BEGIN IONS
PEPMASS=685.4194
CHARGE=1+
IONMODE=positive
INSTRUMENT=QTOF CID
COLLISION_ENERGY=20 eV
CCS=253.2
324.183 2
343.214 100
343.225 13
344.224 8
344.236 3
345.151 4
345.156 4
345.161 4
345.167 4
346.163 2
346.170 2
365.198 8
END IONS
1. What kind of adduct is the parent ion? [2M+H]+
2. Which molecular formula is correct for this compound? C19H26N4O2
3. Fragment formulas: 343.214 C19H27N4O2+
